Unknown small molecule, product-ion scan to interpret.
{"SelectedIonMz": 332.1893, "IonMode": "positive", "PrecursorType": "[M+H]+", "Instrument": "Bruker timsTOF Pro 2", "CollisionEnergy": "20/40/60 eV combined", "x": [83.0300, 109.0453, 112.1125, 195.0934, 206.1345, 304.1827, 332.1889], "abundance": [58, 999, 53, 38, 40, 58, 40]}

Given [M+H]+, one obtains M = 332.1893 - 1.0073 = 331.1820 Da.
Filtering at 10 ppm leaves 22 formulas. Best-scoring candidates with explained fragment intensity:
C14H23F2N5O2 +0.1 ppm, 91%
C15H27FN3O2P -1.4 ppm, 95%
C17H22FN5O +3.6 ppm, 95%
Parsimony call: C17H22FN5O (+3.6 ppm, RDBE 9) beats C15H27FN3O2P, which covers the fragments equally but needs more heteroatom kinds.
Annotated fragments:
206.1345 C13H17FN+, loss of C4H6N4O
112.1125 C7H14N+, loss of C10H9FN4O
109.0453 C7H6F+, loss of C10H17N5O; fluorobenzyl
Assign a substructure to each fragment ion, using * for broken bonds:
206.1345 *N(Cc1ccc(F)cc1)C1CCCCC1
112.1125 *CN(*)C1CCCCC1
109.0453 *Cc1ccc(F)cc1
Formula C17H22FN5O - structure Cc1nnnn1CC(=O)N(Cc1ccc(F)cc1)C1CCCCC1.
